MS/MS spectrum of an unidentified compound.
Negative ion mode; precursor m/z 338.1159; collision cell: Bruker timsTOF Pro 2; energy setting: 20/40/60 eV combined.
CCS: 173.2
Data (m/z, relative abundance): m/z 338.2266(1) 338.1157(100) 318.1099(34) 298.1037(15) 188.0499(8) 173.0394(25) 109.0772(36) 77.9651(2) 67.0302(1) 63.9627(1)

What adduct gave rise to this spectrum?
[M-H]-
Which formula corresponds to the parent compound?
C13H20F3N3O2S
Propose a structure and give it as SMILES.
CC(C)n1cc(S(=O)(=O)NC2CCCCC2C(F)(F)F)cn1
